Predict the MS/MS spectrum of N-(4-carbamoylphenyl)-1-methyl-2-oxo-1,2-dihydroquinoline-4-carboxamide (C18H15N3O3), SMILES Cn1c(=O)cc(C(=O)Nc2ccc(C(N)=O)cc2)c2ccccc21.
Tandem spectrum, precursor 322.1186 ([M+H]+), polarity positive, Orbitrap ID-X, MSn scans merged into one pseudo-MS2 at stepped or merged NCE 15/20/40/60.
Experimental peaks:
1) 65.0385: 116
2) 77.0385: 52 <C6H5+>
3) 89.0385: 670 <C7H5+>
4) 95.0491: 29
5) 103.0541: 29
6) 121.0282: 307
7) 130.0650: 411 <C9H8N+>
8) 158.0598: 804 <C10H8NO+>
9) 186.0549: 303 <C11H8NO2+>
10) 305.0921: 999 <C18H13N2O3+>
11) 322.1182: 137 <C18H16N3O3+>
